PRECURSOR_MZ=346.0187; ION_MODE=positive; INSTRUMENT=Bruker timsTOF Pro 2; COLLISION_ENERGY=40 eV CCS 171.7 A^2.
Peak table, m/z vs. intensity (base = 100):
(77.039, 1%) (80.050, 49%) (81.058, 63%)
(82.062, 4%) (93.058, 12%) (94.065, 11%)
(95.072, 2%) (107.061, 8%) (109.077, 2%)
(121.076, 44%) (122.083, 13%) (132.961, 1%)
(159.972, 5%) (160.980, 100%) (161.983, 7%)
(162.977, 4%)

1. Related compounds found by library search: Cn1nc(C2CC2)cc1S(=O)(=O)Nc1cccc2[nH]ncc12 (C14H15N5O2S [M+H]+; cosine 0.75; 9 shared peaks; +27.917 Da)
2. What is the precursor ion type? [M+H]+
3. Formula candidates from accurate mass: C13H13Cl2N3O2S (+2.5 ppm), C12H7N7O2S2 (+3.4 ppm), C11H6F3N5O3S (-8.5 ppm); 116 CHNOPSFCl formulas within 10 ppm
4. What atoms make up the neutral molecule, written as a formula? C13H13Cl2N3O2S
5. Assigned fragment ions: 159.972 C6H4Cl2N+, 121.076 C7H9N2+, 107.061 C6H7N2+, 93.058 C6H7N+
6. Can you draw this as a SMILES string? Clc1cccc(Cl)c1NS(=O)(=O)c1cc(C2CC2)nn1C
